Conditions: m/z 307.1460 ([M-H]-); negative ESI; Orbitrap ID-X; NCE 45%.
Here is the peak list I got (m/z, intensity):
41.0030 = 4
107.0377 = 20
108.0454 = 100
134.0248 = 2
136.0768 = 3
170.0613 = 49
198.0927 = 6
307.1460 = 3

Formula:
C19H20N2O2
Resolved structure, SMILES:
CCOc1ccccc1NC(=O)CCc1cccc2[nH]ccc12
What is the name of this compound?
N-(2-ETHOXYPHENYL)-3-(1H-INDOL-4-YL)PROPANAMIDE
